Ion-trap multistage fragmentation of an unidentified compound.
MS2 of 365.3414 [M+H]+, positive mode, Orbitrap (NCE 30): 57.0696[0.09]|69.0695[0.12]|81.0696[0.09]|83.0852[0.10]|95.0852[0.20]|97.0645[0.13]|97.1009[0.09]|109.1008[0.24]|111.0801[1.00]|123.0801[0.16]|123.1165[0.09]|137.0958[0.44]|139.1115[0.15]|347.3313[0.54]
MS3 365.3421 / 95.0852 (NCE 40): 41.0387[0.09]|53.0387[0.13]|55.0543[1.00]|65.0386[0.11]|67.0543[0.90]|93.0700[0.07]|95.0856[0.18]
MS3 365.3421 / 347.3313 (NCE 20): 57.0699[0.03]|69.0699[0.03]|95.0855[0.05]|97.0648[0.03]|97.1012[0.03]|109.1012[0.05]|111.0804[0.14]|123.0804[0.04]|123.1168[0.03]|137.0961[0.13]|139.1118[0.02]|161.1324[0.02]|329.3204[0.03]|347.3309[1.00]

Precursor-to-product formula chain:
C24H45O2+, minus C17H34O2 gives C7H11+
C24H45O2+, minus H2O gives C24H43O+
Q: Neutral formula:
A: C24H44O2
Q: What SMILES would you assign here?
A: CC1=C(CCCCCCCCCCCCCCCO)C(C)(C)CCC1=O
Q: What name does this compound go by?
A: tCFA15
